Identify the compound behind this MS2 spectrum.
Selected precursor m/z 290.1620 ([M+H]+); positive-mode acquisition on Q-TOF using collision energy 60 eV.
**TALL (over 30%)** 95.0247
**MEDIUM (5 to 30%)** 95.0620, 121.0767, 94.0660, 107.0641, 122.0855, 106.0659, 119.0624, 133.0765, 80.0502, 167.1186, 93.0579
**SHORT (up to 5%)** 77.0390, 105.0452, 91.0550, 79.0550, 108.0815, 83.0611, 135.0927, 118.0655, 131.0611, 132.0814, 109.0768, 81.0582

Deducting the [M+H]+ adduct from the precursor gives 290.1620 - 1.0073 = 289.1547 Da.
The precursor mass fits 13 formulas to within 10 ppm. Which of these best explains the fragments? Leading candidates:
C11H20FN5O3 -1.0 ppm, 88%
C14H19N5O2 +2.9 ppm, 91%
C9H20ClN9 +5.9 ppm, 88%
C11H23N5O2S -8.7 ppm, 89%
Equal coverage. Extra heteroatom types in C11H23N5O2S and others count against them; C14H19N5O2 stands (+2.9 ppm, RDBE 8).
With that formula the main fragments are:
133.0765 C8H9N2+, loss of C6H11N3O2
122.0855 C7H10N2+, loss of C7H10N3O2
121.0767 C7H9N2+, loss of C7H11N3O2
119.0624 C7H7N2+, loss of C7H13N3O2
106.0659 C7H8N+, loss of C7H12N4O2
95.0620 C5H7N2+, loss of C9H13N3O2
95.0247 C4H3N2O+, loss of C10H17N3O
94.0660 C6H8N+, loss of C8H12N4O2
80.0502 C5H6N+, loss of C9H14N4O2
The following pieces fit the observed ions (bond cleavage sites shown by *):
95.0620 *C(*)c1ccnn1C
95.0247 *C(=O)c1cn[nH]c1
Annotation: Cn1nccc1C1OCCCC1CNC(=O)c1cn[nH]c1, C14H19N5O2
